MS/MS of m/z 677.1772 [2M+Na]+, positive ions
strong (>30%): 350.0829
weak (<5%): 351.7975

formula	C13H12F3N5O2
rdbe	9
instrument	Bruker timsTOF Pro 2
collision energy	40 eV
ccs	248.4
